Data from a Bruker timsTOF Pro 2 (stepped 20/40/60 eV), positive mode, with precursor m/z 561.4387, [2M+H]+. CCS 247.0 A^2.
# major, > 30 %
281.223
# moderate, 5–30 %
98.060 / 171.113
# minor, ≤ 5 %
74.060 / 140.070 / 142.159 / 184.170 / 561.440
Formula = C16H28N2O2
Smiles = CN(C(=O)CC1CCCC(=O)N1)C1CCC(C)(C)CC1
Name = N-(4,4-dimethylcyclohexyl)-N-methyl-2-(6-oxopiperidin-2-yl)acetamide
